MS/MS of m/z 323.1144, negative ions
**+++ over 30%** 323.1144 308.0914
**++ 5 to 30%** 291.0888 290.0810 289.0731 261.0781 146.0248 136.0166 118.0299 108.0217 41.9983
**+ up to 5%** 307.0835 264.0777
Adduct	[M-H]-
Formula	C17H16N4O3
Precursor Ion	C17H15N4O3-
Fragments	308.0914 C16H12N4O3-; 291.0888 C16H11N4O2-; 290.0810 C16H10N4O2-; 136.0166 C7H4O3-; 41.9983 CNO-
Diagnostic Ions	41.9983 = cyanate
Smiles	COc1ccc(O)c(C(=O)NCc2ccc(-n3ccnc3)nc2)c1
Instrument	Orbitrap ID-X, MSn scans merged into one pseudo-MS2
Collision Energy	stepped or merged NCE 20/30/40/60
